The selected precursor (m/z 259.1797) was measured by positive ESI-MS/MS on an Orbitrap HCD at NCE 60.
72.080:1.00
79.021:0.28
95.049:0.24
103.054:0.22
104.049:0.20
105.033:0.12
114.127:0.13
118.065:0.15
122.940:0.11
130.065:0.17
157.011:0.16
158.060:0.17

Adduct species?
[M+H-H2O]+
What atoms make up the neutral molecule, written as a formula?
C16H24N2O2
2D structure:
COc1ccc(C2C(CNC(C)=O)CCCN2C)cc1
